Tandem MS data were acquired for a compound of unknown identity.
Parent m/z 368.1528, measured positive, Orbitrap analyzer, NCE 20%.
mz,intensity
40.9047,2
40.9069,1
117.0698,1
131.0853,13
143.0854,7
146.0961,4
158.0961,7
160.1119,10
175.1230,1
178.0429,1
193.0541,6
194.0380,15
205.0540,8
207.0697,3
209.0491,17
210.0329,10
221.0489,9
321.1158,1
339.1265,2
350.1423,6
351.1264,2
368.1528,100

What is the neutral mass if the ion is [M+H]+? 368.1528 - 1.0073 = 367.1455 Da.
Q: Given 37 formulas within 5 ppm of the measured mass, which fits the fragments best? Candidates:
C18H23ClFN3O2 -2.1 ppm, 89%
C19H21N5OS -3.2 ppm, 89%
C14H24F2N3O4P -4.7 ppm, 86%
Equal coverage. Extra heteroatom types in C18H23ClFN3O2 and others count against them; C19H21N5OS stands (-3.2 ppm, RDBE 12).
Interpreting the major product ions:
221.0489 C9H9N4OS+, loss of C10H13N
209.0491 C8H9N4OS+, loss of C11H13N
194.0380 C8H8N3OS+, loss of C11H14N2
160.1119 C11H14N+, loss of C8H8N4OS
131.0853 C10H11+, loss of C9H11N5OS
Bond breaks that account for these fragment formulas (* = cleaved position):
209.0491 *N(*)C(=O)c1csc(-c2cnn(C)c2)n1
194.0380 *C(=O)c1csc(-c2cnn(C)c2)n1
Hence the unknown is Cn1cc(-c2nc(C(=O)N3CC(CN)C(c4ccccc4)C3)cs2)cn1, corresponding to C19H21N5OS.
Isomers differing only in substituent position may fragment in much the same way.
